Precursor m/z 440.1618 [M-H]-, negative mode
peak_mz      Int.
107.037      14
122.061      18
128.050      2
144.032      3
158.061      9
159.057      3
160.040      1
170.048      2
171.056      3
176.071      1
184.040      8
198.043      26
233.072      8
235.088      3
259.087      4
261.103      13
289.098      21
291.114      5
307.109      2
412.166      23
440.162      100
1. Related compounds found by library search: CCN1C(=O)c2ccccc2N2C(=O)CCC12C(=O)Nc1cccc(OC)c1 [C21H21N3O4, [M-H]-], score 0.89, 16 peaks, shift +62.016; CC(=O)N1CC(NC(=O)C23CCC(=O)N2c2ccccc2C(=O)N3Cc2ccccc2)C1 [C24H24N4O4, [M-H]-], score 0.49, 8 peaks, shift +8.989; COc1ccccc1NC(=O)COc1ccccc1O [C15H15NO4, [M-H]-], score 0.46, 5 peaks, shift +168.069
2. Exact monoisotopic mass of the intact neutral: 441.1689
3. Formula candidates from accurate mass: C16H27ClF3N7S (+0.3 ppm), C26H23N3O4 (+0.5 ppm), C19H20FN9O3 (+4.0 ppm); 186 CHNOPSFCl formulas within 10 ppm
4. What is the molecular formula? C26H23N3O4
5. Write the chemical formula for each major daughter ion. 412.166 C25H22N3O3-, 289.098 C18H13N2O2-, 261.103 C17H13N2O-, 198.043 C11H6N2O2-, 184.040 C11H6NO2-, 158.061 C10H8NO-, 122.061 C7H8NO-, 107.037 C6H5NO-
6. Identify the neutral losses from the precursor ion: CO (carbon monoxide) to 412.166
7. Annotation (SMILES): COc1cccc(NC(=O)C23CCC(=O)N2c2ccccc2C(=O)N3Cc2ccccc2)c1
8. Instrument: Bruker timsTOF Pro 2
9. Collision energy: stepped 20/40/60 eV
10. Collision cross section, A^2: 209.1
